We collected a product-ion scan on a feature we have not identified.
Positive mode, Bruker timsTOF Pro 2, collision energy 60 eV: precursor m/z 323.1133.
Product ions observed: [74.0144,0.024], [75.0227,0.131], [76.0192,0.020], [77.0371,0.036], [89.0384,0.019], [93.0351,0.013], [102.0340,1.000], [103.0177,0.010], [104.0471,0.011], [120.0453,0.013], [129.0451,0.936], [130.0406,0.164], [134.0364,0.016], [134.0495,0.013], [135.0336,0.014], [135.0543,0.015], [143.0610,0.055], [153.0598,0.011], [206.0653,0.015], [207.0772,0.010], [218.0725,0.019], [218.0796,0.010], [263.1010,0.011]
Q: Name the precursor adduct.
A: [M+H]+
Q: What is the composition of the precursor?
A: C17H15N4O3+
Q: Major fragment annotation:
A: 129.0451 C8H5N2+; 102.0340 C7H4N+; 77.0371 C6H5+; 75.0227 C6H3+
Q: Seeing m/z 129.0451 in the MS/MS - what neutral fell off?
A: C9H10N2O3
Q: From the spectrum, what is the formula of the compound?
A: C17H14N4O3
Q: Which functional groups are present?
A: amide; methoxy; benzene ring
Q: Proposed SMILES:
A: COc1cc(C(N)=O)ccc1NC(=O)c1cnc2ccccc2n1
